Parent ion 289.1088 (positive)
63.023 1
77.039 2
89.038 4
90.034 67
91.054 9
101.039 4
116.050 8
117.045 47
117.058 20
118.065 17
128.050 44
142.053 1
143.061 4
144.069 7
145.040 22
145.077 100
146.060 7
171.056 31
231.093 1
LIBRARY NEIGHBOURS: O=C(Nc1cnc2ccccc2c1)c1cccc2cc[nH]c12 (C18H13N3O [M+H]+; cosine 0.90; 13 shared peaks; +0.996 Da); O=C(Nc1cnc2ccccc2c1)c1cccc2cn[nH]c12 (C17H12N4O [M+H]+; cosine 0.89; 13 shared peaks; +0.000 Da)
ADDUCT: [M+H]+
NEUTRAL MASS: 288.1011
CANDIDATE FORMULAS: C17H12N4O (+1.4 ppm), C7H21N4O4PS (-2.0 ppm), C13H17FO6 (+2.1 ppm), C15H17N2O2P (-4.3 ppm); 37 CHNOPSFCl formulas within 10 ppm
FORMULA: C17H12N4O
FRAGMENTS: 171.056 C10H7N2O+, 145.077 C9H9N2+, 145.040 C8H5N2O+, 144.069 C9H8N2+, 143.061 C9H7N2+, 128.050 C9H6N+, 117.045 C7H5N2+
SMILES: O=C(Nc1ccc2ncccc2c1)c1cccc2cn[nH]c12
INSTRUMENT: Bruker timsTOF Pro 2
COLLISION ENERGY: 60 eV
CCS: 168.0
